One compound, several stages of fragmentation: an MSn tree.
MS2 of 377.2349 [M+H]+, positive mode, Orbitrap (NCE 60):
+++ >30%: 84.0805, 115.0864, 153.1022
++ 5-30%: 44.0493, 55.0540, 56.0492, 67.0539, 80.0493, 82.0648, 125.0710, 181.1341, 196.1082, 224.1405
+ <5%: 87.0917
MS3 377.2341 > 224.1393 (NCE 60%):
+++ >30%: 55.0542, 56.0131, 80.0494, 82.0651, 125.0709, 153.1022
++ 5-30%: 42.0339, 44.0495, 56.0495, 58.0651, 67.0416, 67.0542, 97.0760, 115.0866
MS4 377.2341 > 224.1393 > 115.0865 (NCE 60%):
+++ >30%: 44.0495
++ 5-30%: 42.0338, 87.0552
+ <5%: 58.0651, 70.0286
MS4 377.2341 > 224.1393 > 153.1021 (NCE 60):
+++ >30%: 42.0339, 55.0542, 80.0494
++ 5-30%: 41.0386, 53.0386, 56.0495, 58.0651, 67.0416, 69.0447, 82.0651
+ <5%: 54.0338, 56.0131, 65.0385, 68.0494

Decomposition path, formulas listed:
C20H30FN4O2+ -(C9H12FN)-> C11H18N3O2+ -(C6H7NO)-> C5H11N2O+
C20H30FN4O2+ -(C9H12FN)-> C11H18N3O2+ -(C3H5NO)-> C8H13N2O+
formula	C20H29FN4O2
smiles	CCN1CCN(C2CCN(C(=O)NC(C)Cc3ccccc3F)CC2)C1=O
